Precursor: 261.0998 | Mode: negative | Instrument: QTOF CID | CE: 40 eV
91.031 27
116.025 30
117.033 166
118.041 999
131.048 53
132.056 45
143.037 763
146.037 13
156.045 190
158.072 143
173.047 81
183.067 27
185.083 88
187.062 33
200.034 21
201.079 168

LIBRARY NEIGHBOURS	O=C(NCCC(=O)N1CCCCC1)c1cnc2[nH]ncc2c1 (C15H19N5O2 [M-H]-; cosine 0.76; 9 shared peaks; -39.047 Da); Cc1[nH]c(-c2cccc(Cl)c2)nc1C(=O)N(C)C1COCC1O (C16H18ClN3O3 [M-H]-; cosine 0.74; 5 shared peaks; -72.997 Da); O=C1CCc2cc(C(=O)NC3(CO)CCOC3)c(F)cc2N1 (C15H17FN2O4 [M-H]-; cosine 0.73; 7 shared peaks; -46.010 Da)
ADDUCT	[M-H]-
FORMULA	C12H14N4O3
FRAGMENTS	201.079 C10H9N4O-, 187.062 C9H7N4O-, 185.083 C10H9N4-, 173.047 C8H5N4O-, 143.037 C7H3N4-, 118.041 C6H4N3-
SMILES	CCC(NC(=O)c1ccnc2[nH]cnc12)C(=O)OC
